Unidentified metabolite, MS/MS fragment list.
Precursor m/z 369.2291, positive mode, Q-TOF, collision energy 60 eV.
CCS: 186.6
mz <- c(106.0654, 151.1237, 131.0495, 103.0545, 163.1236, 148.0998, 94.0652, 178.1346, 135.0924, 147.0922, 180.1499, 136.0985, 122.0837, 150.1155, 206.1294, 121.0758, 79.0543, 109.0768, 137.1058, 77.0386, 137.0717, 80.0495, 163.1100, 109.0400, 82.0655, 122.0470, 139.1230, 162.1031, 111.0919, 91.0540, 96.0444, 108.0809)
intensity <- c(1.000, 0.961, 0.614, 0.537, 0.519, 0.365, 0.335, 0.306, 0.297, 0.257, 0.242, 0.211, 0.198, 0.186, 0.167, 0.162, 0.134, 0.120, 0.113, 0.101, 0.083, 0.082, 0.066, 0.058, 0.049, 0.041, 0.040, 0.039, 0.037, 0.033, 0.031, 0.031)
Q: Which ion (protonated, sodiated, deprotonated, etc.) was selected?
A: [M+H]+
Q: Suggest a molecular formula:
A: C21H28N4O2
Q: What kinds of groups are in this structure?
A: amide; benzene ring; imidazole
Q: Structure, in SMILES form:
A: CC(=O)NC(CC(=O)N1CCc2c(nc(C(C)C)n2C)C1)c1ccccc1
